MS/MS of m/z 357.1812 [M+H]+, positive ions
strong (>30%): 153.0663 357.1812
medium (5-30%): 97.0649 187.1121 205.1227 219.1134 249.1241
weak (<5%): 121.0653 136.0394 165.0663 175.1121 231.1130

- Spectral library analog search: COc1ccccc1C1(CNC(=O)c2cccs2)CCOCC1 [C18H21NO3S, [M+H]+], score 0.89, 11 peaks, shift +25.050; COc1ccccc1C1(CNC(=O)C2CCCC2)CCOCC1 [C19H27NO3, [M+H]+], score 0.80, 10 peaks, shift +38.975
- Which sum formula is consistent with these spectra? C20H24N2O4
- Label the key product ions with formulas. 249.1241 C13H17N2O3+, 219.1134 C12H15N2O2+, 153.0663 C7H9N2O2+
- Which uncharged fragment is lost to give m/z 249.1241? C7H8O
- Can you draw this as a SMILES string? COc1ccccc1C1(CNC(=O)c2ccn(C)c(=O)c2)CCOCC1
- Library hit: N-{[4-(2-methoxyphenyl)oxan-4-yl]methyl}-1-methyl-2-oxo-1,2-dihydropyridine-4-carboxamide
- Instrument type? Bruker timsTOF Pro 2
- Which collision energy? 20 eV
- Collision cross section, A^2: 188.0
